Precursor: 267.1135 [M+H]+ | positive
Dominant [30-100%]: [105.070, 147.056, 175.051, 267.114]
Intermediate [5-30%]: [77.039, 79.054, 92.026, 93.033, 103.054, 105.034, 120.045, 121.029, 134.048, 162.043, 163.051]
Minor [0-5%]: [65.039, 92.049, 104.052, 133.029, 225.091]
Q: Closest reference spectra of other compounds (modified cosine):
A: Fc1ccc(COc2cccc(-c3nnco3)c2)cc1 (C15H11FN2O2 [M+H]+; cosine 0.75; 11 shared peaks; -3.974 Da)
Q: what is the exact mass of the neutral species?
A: 266.1055
Q: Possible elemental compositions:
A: C9H14N8S (0.0 ppm), C16H14N2O2 (+2.6 ppm), C13H18ClF3 (+4.9 ppm), C10H16F2N2O4 (-6.0 ppm); 19 CHNOPSFCl formulas within 10 ppm
Q: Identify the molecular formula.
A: C16H14N2O2
Q: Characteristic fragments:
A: 77.039 = phenyl
Q: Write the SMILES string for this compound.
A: Cc1ccccc1COc1cccc(-c2nnco2)c1
Q: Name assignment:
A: 2-{3-[(2-methylphenyl)methoxy]phenyl}-1,3,4-oxadiazole
Q: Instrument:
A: Bruker timsTOF Pro 2
Q: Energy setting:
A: 20/40/60 eV combined
Q: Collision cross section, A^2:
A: 158.8
